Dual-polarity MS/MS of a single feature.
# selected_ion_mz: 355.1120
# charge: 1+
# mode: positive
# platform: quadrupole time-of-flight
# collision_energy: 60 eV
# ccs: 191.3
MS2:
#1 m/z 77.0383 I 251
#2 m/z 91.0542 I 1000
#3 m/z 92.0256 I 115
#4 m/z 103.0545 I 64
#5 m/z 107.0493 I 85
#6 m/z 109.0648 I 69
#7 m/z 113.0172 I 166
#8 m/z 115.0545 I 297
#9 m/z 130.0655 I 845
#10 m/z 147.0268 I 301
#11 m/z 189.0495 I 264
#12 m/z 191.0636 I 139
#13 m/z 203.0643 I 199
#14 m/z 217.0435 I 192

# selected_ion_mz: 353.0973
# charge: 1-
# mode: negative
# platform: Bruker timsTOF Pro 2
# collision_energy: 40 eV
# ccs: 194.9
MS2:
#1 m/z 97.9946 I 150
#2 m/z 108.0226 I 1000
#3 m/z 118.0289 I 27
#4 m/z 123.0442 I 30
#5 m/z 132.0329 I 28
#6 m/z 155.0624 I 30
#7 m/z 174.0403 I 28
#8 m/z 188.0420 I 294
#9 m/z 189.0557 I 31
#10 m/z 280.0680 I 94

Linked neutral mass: 354.1047 from 355.1120 as [M+H]+, 354.1046 from 353.0973 as [M-H]-
formula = C19H18N2O3S
fragments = from the [M+H]+ precursor, 217.0435 C11H9N2OS+; 203.0643 C11H11N2S+; 189.0495 C10H9N2S+; 91.0542 C7H7+; 77.0383 C6H5+
smiles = COc1ccc(OCC(=O)Nc2ncc(Cc3ccccc3)s2)cc1
